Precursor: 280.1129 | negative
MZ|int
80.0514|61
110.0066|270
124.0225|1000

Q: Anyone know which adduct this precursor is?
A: [M-H]-
Q: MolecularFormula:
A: C13H19N3O2S
Q: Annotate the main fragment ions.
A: 124.0225 C6H6NS-; 110.0066 C5H4NS-; 80.0514 C5H6N-
Q: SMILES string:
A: CCc1cnc(CCNC(=O)C2CCC(=O)N2C)s1
Q: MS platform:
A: Bruker timsTOF Pro 2
Q: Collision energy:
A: 60 eV
Q: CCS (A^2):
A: 168.7
